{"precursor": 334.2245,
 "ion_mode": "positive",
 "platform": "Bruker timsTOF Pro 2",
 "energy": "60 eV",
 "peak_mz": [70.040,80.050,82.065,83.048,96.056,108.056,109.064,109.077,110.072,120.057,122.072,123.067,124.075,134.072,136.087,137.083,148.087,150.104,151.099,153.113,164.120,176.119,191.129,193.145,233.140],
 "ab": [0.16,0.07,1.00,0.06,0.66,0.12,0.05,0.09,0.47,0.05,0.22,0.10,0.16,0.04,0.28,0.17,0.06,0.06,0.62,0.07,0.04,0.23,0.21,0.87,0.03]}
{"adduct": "[M+H]+", "formula": "C17H27N5O2", "rdbe": "7", "groups": "amide; piperidine", "smiles": "CC(C)(C)C(=O)NCC(=O)N1CCC(c2nncn2C2CC2)CC1"}
